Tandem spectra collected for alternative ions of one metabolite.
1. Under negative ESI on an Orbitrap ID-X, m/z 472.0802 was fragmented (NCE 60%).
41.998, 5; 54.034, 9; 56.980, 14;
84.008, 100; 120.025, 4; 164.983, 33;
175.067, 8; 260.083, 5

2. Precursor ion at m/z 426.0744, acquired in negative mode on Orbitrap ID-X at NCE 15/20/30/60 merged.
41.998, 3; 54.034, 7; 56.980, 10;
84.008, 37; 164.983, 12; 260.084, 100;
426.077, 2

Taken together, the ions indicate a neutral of 427.0820 from 472.0802 as [M+HCOO]-; 427.0817 from 426.0744 as [M-H]-.
Question: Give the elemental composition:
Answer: C21H18FN3O2S2
Question: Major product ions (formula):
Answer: from the [M+HCOO]- precursor, 84.008 C3H2NO2-, 41.998 CNO-
Question: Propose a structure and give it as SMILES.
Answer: Cn1nc(-c2ccc(F)cc2)cc1C(=O)NCC(O)c1ccc(-c2cccs2)s1
